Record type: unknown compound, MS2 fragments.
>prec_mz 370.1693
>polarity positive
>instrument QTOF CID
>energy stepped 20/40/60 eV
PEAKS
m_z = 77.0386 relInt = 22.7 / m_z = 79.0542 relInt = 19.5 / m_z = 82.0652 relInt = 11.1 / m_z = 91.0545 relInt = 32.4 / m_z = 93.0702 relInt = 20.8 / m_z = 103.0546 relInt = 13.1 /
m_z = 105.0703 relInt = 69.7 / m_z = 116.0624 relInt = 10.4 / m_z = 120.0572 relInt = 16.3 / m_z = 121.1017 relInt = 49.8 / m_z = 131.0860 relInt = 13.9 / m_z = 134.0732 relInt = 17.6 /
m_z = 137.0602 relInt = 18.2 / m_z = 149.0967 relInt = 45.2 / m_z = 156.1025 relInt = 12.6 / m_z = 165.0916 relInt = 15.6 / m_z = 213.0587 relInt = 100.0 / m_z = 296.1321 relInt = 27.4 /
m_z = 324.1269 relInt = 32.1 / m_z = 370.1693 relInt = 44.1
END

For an [M+H]+ ion, the uncharged species has mass 370.1693 - 1.0073 = 369.1620 Da.
Neutral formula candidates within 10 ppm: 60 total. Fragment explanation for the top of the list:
C18H25ClFN3O2 +0.2 ppm, 100%
C16H21F2N5O3 +2.1 ppm, 100%
C18H27NO5S +2.8 ppm, 100%
C20H24N3O2P +3.8 ppm, 100%
C19H20FN5O2 +5.2 ppm, 100%
No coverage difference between C18H27NO5S and C16H21F2N5O3 was observed; formula = C18H27NO5S (+2.8 ppm, RDBE 6).
Peak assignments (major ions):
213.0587 C10H13O3S+, loss of C8H15NO2
149.0967 C10H13O+, loss of C8H15NO4S
121.1017 C9H13+, loss of C9H15NO5S
105.0703 C8H9+, loss of C10H19NO5S
91.0545 C7H7+, loss of C11H21NO5S
Fragments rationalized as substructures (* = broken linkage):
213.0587 *S(=O)(=O)c1ccc(OCC)c(C)c1C
149.0967 *c1ccc(OCC)c(C)c1C
105.0703 *c1ccc(*)c(C)c1C
Solution: ethyl 1-(4-ethoxy-2,3-dimethylbenzenesulfonyl)piperidine-4-carboxylate (C18H27NO5S), SMILES CCOC(=O)C1CCN(S(=O)(=O)c2ccc(OCC)c(C)c2C)CC1.
